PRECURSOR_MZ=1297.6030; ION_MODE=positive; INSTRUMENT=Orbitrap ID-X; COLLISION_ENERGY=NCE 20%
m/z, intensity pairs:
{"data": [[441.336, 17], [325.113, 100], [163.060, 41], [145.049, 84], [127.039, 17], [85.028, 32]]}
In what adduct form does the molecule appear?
[M+H]+
Neutral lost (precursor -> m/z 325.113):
C48H76O20
Determine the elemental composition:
C60H96O30
Translate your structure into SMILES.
CC1(C)CCC2(C(=O)OC3OC(COC4OC(CO)C(O)C(O)C4OC4OC(CO)C(O)C(O)C4O)C(O)C(OC4OC(CO)C(O)C(O)C4O)C3O)CCC3(C)C(=CCC4C5(C)CCC(O)C(C)(C(=O)OC6OC(CO)C(O)C(O)C6O)C5CCC43C)C2C1
